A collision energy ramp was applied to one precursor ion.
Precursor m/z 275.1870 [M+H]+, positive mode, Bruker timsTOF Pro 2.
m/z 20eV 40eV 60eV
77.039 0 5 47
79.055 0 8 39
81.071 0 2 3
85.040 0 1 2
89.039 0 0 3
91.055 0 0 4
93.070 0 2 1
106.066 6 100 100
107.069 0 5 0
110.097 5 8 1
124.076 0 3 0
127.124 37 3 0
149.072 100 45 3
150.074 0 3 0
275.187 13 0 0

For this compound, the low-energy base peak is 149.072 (C8H9N2O+) and the high-energy base peak is 106.066 (C7H8N+).
Main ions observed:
149.072 C8H9N2O+; 127.124 C7H15N2+; 106.066 C7H8N+; 79.055 C6H7+; 77.039 C6H5+
So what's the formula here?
C15H22N4O
Annotated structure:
Cc1cccc(CNC(=O)N2CC(N)C3(CCC3)C2)n1
